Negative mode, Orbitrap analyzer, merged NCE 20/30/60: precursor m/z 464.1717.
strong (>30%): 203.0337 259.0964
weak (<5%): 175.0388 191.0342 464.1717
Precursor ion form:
[M-H]-
Which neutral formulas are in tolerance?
C26H27NO7 (+0.5 ppm), C19H24F5N5O3 (-2.1 ppm), C15H28F5N7S2 (+4.7 ppm); 109 CHNOPSFCl formulas within 5 ppm
So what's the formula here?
C26H27NO7
Note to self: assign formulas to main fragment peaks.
259.0964 C15H15O4-, 203.0337 C11H7O4-
Report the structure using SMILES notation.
c1(CC(NC(=O)COc2cc3c(c4oc(=O)cc(C)c24)CCC(C)(C)O3)C(=O)O)ccccc1
